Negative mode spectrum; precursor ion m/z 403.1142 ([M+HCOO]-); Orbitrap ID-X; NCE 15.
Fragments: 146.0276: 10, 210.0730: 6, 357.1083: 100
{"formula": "C16H20F2N2O3S", "fragments": "357.1083 C16H19F2N2O3S-", "groups": "amide, sulfonamide, benzene ring, aryl fluoride", "smiles": "CC1(c2ccc(F)c(F)c2)CC1C(=O)NC1CC(NS(C)(=O)=O)C1"}
